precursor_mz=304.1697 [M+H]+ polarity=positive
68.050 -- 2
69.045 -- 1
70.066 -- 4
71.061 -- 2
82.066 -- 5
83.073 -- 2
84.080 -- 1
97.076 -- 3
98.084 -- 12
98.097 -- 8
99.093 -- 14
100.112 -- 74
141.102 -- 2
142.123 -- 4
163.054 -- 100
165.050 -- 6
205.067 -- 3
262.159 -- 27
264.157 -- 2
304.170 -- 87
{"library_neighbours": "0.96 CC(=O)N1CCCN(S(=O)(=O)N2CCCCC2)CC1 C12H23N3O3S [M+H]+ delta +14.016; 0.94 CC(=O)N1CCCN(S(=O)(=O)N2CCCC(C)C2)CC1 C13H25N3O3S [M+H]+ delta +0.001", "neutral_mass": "303.1617", "formula": "C13H25N3O3S", "fragments": "262.159 C11H24N3O2S+; 100.112 C6H14N+; 99.093 C5H11N2+; 98.097 C6H12N+; 98.084 C5H10N2+", "smiles": "CC(=O)N1CCCN(S(=O)(=O)N2CCC(C)CC2)CC1", "instrument": "Bruker timsTOF Pro 2", "collision_energy": "20/40/60 eV combined", "ccs": "166.8"}
